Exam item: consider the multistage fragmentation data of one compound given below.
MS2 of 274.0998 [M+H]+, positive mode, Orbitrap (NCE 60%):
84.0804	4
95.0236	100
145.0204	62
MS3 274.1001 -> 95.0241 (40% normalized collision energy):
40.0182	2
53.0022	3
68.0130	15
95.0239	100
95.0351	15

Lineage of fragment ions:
C11H14F2N3O3+ -(C7H11F2NO2)-> C4H3N2O+
Q: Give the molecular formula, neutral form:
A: C11H13F2N3O3
Q: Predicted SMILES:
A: O=C(O)C1CCCN(C(=O)c2cnn(C(F)F)c2)C1
